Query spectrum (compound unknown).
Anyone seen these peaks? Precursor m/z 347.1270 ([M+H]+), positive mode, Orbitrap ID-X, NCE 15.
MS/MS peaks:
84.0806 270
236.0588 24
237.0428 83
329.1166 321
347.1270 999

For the [M+H]+ case the neutral comes to 347.1270 - 1.0073 = 346.1197 Da.
Neutral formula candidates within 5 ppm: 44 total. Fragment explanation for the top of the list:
C17H19ClN4O2 +0.2 ppm, 100%
C14H22N2O6S -0.4 ppm, 100%
C16H19N4O3P +0.7 ppm, 100%
C12H16F2N6O4 -1.1 ppm, 100%
No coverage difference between C17H19ClN4O2 and C14H22N2O6S was observed; formula = C17H19ClN4O2 (+0.2 ppm, RDBE 10).
Formulas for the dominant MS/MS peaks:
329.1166 C17H18ClN4O+, loss of water (H2O)
84.0806 C5H10N+, loss of C12H10ClN3O2
Structure: Cc1cc(C(=O)NC2CCCCNC2=O)nn1-c1ccccc1Cl (C17H19ClN4O2).
